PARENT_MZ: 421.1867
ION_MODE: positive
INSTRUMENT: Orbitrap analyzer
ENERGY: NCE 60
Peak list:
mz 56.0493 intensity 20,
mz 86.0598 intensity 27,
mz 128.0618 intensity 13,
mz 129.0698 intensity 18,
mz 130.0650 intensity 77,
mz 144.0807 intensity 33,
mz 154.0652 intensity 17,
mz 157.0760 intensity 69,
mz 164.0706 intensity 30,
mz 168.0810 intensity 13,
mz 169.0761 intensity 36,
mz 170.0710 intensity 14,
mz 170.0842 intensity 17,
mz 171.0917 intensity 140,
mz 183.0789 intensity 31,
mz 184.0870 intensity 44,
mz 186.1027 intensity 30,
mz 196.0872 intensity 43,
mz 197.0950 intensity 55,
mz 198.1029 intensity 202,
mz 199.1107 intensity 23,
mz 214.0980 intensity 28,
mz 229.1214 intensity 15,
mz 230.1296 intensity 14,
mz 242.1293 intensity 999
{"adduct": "[M+H]+", "formula": "C23H24N4O4", "groups": "amide; aniline nitrogen; benzene ring; morpholine; pyrazole", "smiles": "O=C(Cn1cc(-c2ccccc2)c(N2CCOCC2)n1)Nc1ccc2c(c1)OCCO2"}
